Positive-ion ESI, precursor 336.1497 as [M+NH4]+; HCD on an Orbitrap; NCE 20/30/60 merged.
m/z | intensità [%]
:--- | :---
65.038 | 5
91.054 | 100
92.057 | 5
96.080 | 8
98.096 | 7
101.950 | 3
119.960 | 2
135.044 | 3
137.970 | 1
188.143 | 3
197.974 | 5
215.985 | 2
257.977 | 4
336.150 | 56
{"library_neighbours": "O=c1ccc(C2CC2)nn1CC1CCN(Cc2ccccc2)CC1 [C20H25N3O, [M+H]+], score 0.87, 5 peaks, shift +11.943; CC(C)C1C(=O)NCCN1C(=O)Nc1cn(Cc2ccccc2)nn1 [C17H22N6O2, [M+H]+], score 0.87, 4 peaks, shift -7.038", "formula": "C15H18N4O2S", "diagnostic_ions": "91.054 = benzyl/tropylium", "smiles": "C(c1ccccc1)S(=O)(=O)Nc1cnc(N2CCCC2)nc1"}
